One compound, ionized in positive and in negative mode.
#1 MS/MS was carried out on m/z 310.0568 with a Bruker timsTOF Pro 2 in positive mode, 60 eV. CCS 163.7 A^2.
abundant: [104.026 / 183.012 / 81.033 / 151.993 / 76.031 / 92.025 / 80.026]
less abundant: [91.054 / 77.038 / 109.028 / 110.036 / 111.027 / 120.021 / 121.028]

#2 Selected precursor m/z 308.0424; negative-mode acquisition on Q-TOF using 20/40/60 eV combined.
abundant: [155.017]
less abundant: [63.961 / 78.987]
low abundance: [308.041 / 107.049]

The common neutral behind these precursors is 309.0495 from 310.0568 as [M+H]+, 309.0497 from 308.0424 as [M-H]-.
Q: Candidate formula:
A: C14H15NO3S2
Q: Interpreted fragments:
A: from the [M+H]+ precursor, 183.012 C8H7O3S+; 151.993 C7H4O2S+; 111.027 C6H7S+; 104.026 C7H4O+; 76.031 C6H4+
Q: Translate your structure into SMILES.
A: CS(=O)(=O)c1ccccc1C(=O)NCCc1cccs1
